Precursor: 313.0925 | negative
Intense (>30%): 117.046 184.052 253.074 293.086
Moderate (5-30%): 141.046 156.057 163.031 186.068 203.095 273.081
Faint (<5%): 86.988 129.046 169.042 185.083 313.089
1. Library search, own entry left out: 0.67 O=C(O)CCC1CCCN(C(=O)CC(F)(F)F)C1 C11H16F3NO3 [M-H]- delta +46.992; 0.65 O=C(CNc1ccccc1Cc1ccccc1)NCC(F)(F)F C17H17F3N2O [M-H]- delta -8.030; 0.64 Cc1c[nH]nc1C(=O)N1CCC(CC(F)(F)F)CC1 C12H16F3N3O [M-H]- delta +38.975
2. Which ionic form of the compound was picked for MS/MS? [M-H]-
3. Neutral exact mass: 314.0991
4. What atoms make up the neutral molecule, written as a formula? C13H13F3N4O2
5. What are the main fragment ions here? 293.086 C13H11F2N4O2-, 253.074 C13H9N4O2-, 117.046 C7H5N2-
6. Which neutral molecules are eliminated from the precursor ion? FH (hydrogen fluoride) to 293.086
7. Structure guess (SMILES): FC(F)(F)CC(=O)NCCNC(=O)c1[nH]nc2ccccc12
8. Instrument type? Bruker timsTOF Pro 2
9. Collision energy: stepped 20/40/60 eV
10. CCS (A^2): 177.5
